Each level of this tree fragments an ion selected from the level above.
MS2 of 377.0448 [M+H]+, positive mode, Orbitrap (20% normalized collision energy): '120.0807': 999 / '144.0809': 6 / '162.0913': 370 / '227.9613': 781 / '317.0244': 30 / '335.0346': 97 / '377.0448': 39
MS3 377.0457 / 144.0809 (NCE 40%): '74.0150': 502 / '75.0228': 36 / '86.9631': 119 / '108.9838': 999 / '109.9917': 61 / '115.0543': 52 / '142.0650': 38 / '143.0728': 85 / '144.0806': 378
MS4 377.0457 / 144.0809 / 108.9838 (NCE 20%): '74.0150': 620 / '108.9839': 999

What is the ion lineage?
C18H15Cl2N2O3+, minus C8H5Cl2NO3 gives C10H10N+
FORMULA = C18H14Cl2N2O3
SMILES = CC(=O)N(CN1C(=O)c2cc(Cl)c(Cl)cc2C1=O)c1ccccc1C
